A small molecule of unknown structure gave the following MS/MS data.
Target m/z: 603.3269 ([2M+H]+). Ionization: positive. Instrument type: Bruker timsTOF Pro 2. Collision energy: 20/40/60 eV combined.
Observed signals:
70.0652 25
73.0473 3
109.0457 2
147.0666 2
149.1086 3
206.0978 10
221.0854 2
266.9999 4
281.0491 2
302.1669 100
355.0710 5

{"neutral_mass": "301.1590", "formula": "C17H20FN3O", "rdbe": "9", "groups": "amide; benzene ring; pyrrolidine; pyrazole; aryl fluoride", "smiles": "Cc1n[nH]c(C)c1C1CCCN1C(=O)Cc1cccc(F)c1"}
